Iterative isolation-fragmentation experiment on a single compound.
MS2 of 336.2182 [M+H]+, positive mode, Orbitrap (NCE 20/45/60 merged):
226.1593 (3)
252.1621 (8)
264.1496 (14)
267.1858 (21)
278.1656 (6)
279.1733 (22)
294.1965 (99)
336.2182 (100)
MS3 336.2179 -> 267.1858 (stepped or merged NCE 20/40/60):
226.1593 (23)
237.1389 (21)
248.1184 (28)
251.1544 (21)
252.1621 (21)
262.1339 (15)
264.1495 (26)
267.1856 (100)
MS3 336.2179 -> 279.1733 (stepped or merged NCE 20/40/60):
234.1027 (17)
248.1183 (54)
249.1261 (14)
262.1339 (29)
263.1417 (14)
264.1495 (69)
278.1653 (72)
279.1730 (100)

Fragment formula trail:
C20H26N5+ -(C2H3N3)-> C18H23N2+
C20H26N5+ -(C2H5N2)-> C18H21N3+
Formula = C20H25N5
Smiles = CC(C)(C)c1ccnc(-c2cc(C(C)(C)C)cc(C(N)=NC#N)n2)c1
